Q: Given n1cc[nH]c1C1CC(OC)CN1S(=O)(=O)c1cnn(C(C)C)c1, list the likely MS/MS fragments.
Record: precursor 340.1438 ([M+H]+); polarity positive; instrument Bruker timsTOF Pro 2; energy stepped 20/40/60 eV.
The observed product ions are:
|| m/z (Th) || Height || Annotation ||
|| 95.0610 || 8 || C5H7N2+ ||
|| 107.0609 || 5 || C6H7N2+ ||
|| 108.0577 || 3 ||  ||
|| 114.9963 || 11 || C3H3N2OS+ ||
|| 119.0610 || 9 || C7H7N2+ ||
|| 130.9914 || 27 || C3H3N2O2S+ ||
|| 150.1030 || 4 || C8H12N3+ ||
|| 157.0434 || 8 || C6H9N2OS+ ||
|| 173.0387 || 20 ||  ||
|| 272.1070 || 6 || C11H18N3O3S+ ||
|| 308.1183 || 3 || C13H18N5O2S+ ||
|| 340.1447 || 100 || C14H22N5O3S+ ||
CCS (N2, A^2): 175.2
